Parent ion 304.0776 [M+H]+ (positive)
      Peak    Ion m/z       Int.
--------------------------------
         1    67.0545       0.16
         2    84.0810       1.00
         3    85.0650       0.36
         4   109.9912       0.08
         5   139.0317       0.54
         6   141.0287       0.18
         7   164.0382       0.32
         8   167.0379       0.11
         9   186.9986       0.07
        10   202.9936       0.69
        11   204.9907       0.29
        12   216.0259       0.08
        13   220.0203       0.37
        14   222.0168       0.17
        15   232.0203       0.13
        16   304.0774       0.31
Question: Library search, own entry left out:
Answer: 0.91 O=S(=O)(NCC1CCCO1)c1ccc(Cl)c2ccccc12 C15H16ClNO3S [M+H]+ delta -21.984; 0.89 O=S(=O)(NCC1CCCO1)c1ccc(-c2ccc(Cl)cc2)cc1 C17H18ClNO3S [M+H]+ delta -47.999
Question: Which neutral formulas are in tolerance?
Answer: C13H16Cl2FN3 (-0.7 ppm), C13H18ClNO3S (+2.4 ppm), C19H10FNO2 (+2.5 ppm); 52 CHNOPSFCl formulas within 10 ppm
Question: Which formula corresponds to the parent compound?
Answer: C13H18ClNO3S
Question: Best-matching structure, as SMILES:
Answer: Cc1cc(S(=O)(=O)NCC2CCCO2)c(C)cc1Cl
Question: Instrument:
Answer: Bruker timsTOF Pro 2
Question: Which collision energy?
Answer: 20 eV
Question: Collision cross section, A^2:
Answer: 165.7
